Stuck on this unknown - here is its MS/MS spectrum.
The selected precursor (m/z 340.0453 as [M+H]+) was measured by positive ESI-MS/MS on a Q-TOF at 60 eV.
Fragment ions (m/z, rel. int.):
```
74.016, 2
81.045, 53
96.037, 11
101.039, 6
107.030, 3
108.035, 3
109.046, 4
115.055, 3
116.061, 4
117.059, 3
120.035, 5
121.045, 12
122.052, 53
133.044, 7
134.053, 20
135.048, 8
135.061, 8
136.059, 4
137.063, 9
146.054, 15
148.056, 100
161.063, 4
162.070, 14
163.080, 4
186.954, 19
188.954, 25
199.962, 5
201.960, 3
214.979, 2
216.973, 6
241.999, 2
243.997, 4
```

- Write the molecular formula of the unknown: C14H15BrFN3O
- Detected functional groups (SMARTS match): tertiary amine; benzene ring; morpholine; imidazole; aryl fluoride; aryl bromide
- Assigned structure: [nH]1ccnc1CN1CCOC(c2ccc(F)c(Br)c2)C1
